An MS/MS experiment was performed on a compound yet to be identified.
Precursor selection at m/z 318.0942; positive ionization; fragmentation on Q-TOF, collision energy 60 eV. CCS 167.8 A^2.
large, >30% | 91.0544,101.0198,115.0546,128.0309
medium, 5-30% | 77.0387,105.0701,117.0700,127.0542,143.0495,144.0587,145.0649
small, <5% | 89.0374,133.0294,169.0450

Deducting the [M+H]+ adduct from the precursor gives 318.0942 - 1.0073 = 317.0869 Da.
formula_candidates=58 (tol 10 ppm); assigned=C17H13F2NO3; error=+1.8 ppm; rdbe=11
Given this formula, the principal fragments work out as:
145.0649 C10H9O+, loss of C7H5F2NO2
128.0309 C6H4F2N+, loss of C11H10O3
117.0700 C9H9+, loss of C8H5F2NO3
115.0546 C9H7+, loss of C8H7F2NO3
91.0544 C7H7+, loss of C10H7F2NO3; benzyl/tropylium
Structure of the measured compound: N-(2,4-difluorophenyl)-3-methyl-1-oxo-3,4-dihydro-1H-2-benzopyran-3-carboxamide, C17H13F2NO3, Fc1ccc(NC(=O)C2(C)Cc3ccccc3C(=O)O2)c(F)c1.
